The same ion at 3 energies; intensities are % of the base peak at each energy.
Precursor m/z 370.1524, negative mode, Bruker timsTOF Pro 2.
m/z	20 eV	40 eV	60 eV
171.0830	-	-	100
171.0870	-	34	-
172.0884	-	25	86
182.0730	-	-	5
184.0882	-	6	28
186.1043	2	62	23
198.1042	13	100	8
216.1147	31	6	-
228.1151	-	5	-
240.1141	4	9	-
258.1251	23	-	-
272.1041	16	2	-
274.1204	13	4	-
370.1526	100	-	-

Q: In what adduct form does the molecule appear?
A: [M-H]-
Q: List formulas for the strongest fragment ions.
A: 274.1204 C14H16N3O3-; 272.1041 C14H14N3O3-; 258.1251 C14H16N3O2-; 216.1147 C12H14N3O-; 198.1042 C12H12N3-; 186.1043 C11H12N3-; 184.0882 C11H10N3-; 172.0884 C10H10N3-
Q: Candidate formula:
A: C18H21N5O4
Q: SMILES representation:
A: Cc1noc(COCC(=O)Nc2cc(-c3ccccc3C)nn2CCO)n1
